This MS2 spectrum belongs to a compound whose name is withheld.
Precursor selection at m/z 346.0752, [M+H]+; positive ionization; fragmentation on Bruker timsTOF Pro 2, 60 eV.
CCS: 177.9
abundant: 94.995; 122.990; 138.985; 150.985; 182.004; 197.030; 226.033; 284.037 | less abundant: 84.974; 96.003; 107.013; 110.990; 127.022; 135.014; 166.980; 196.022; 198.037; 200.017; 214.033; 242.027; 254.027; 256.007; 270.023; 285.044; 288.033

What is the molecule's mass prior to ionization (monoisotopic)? 345.0671
Ion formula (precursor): C17H16NO5S+
Which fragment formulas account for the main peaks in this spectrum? 288.033 C14H10NO4S+, 285.044 C15H11NO3S+, 284.037 C15H10NO3S+, 254.027 C14H8NO2S+, 242.027 C13H8NO2S+, 226.033 C13H8NOS+, 135.014 C7H5NS+, 107.013 C6H3O2+
What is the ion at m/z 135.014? C7H5NS+
Mass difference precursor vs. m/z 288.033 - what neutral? C3H6O
Assigned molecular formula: C17H15NO5S
Number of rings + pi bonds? 11
Structural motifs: ester; methoxy; benzene ring; furan; thiazole
Q: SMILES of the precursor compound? COC(=O)c1coc(-c2csc(-c3cccc(OC)c3OC)n2)c1
